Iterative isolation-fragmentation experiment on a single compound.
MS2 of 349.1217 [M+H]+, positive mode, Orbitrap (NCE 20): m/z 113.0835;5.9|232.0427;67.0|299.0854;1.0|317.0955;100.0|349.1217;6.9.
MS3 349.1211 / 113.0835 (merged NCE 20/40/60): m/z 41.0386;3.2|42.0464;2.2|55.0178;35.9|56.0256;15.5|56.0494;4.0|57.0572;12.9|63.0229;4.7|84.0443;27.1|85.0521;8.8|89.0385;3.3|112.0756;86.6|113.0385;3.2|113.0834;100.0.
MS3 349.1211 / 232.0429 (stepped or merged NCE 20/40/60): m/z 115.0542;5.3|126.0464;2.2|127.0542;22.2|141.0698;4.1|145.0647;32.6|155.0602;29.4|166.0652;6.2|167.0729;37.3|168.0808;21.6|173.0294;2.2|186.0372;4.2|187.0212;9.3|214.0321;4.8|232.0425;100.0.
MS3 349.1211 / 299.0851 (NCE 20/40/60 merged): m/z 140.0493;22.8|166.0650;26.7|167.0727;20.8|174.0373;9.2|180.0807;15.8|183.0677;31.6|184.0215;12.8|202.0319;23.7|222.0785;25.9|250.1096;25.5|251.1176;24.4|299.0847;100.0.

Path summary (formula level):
C17H21N2O4S+, minus C11H10NO3S gives C6H11NO+
C17H21N2O4S+, minus C5H11NO2 gives C12H10NO2S+
C17H21N2O4S+, minus CH6O2 gives C16H15N2O2S+
Formula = C17H20N2O4S
Smiles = COCCCNC(=O)C(C)N1c2cccc3cccc(c23)S1(=O)=O
